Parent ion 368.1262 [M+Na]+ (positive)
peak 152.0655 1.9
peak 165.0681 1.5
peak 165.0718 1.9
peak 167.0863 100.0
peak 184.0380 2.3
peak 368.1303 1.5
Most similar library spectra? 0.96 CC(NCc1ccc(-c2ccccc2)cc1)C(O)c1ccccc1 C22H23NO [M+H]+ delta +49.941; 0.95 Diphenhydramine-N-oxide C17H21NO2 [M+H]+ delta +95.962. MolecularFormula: C22H19NO3. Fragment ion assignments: 167.0863 C13H11+. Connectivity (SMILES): O=C(OCc1ccc(-c2ccccc2)cc1)c1cc2c([nH]c1=O)CCC2. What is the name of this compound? {[1,1'-biphenyl]-4-yl}methyl 2-oxo-1H,2H,5H,6H,7H-cyclopenta[b]pyridine-3-carboxylate. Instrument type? Bruker timsTOF Pro 2. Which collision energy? 40 eV. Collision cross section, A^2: 199.0.
